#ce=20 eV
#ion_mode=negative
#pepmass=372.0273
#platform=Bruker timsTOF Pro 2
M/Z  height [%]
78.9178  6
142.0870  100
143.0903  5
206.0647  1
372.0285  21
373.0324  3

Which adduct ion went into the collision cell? [M-H]-. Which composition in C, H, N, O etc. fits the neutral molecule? C15H20BrNO3S. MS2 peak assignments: 142.0870 C7H12NO2-; 78.9178 Br-. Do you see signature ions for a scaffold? 78.9178 = bromide. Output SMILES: CC(CN(C(=O)CCCc1ccc(Br)s1)C1CC1)C(=O)O. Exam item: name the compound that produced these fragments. 3-[4-(5-bromothiophen-2-yl)-N-cyclopropylbutanamido]-2-methylpropanoic acid.
